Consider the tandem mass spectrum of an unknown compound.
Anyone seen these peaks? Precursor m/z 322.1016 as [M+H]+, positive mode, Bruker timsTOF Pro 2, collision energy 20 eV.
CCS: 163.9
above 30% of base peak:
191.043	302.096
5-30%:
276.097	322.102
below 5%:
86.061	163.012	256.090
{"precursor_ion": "C12H15F3N3O4+", "formula": "C12H14F3N3O4", "smiles": "CCn1ncc(C(=O)N2CCOC(C(=O)O)C2)c1C(F)(F)F"}
